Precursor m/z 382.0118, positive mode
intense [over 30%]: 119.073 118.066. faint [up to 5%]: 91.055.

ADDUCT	[M+H]+
NEUTRAL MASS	381.0034
FORMULA	C16H16BrNO3S
PRECURSOR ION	C16H17BrNO3S+
FRAGMENTS	119.073 C8H9N+, 118.066 C8H8N+
GROUPS	aniline nitrogen; sulfonamide; benzene ring; aryl bromide
SMILES	CCOc1ccc(Br)cc1S(=O)(=O)N1CCc2ccccc21
INSTRUMENT	Bruker timsTOF Pro 2
COLLISION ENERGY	20/40/60 eV combined
CCS	171.4
